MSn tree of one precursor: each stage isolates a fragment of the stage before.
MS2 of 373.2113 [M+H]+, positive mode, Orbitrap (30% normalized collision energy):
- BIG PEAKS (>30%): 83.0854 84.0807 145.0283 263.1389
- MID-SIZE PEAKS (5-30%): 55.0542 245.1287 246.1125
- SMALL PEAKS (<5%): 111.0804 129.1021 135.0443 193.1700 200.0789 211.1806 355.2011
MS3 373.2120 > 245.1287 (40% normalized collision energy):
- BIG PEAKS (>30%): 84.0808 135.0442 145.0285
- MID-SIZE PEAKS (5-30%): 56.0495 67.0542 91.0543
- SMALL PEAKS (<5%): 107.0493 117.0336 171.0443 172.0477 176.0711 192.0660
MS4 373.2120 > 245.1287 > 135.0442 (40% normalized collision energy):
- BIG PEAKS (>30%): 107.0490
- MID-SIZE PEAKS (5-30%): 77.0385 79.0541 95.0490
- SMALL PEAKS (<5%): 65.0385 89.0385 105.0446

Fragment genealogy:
C21H29N2O4+ -(C7H12O2)-> C14H17N2O2+ -(C6H10N2)-> C8H7O2+
- Which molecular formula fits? C21H28N2O4
- SMILES: O=C(O)c1ccc(CC(=O)N2CCC(NC(=O)C3CCCCC3)CC2)cc1
